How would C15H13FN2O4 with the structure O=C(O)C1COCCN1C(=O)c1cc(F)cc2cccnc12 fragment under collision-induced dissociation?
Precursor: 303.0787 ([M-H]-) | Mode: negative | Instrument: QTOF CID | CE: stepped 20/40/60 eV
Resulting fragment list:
146.041 100
190.031 57
126.035 18
303.080 6
181.077 3
259.089 3
231.094 2
